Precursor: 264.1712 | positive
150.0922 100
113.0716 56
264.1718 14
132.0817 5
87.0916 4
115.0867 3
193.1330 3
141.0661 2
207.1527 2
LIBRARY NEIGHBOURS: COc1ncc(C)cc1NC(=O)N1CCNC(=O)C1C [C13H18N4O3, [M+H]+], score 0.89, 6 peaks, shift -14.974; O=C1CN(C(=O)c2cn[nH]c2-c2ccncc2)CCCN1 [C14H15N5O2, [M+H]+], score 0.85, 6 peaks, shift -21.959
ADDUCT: [M+H]+
NEUTRAL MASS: 263.1634
FORMULA: C14H21N3O2
PRECURSOR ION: C14H22N3O2+
FRAGMENTS: 150.0922 C9H12NO+; 132.0817 C9H10N+; 113.0716 C5H9N2O+
RDBE: 6
SMILES: CC(C)Cc1c[nH]c(C(=O)N2CCN(C)C(=O)C2)c1
INSTRUMENT: Bruker timsTOF Pro 2
COLLISION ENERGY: 20 eV
CCS: 165.8
